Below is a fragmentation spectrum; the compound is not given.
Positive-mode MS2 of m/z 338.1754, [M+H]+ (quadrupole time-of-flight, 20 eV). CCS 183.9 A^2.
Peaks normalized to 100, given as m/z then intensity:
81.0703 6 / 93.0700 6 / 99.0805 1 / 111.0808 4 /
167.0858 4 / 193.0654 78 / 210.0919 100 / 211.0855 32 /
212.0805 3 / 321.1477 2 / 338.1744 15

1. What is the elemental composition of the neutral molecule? C21H23NO3
2. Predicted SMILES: O=C(NC1(CCO)CCOCC1)c1ccc2c(c1)Cc1ccccc1-2
